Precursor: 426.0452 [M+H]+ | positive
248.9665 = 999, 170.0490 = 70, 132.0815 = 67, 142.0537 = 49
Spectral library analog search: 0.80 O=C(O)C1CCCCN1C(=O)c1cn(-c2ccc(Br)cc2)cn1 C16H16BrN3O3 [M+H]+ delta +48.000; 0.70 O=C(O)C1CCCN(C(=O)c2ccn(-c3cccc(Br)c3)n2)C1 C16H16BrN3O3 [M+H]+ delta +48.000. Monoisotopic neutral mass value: 425.0375. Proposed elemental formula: C20H16BrN3O3. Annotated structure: O=C(O)C1Cc2ccccc2CN1C(=O)c1cnn(-c2ccc(Br)cc2)c1. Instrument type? Bruker timsTOF Pro 2. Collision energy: 40 eV. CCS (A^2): 195.7.
